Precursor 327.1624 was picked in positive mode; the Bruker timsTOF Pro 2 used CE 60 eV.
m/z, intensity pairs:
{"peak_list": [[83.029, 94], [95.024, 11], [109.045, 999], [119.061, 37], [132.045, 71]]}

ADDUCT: [M+H]+
NEUTRAL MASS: 326.1543
CANDIDATE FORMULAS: C18H19FN4O (+2.6 ppm), C18H27FS2 (+4.0 ppm), C11H16F2N10 (+7.3 ppm), C13H28ClN2O3P (+7.7 ppm); 40 CHNOPSFCl formulas within 10 ppm
FORMULA: C18H19FN4O
PRECURSOR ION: C18H20FN4O+
FRAGMENTS: 132.045 C8H6NO+; 119.061 C7H7N2+; 109.045 C7H6F+
SMILES: O=C(NCCCn1cnc2ccccc21)NCc1ccc(F)cc1
NAME: 3-[3-(1H-1,3-benzodiazol-1-yl)propyl]-1-[(4-fluorophenyl)methyl]urea
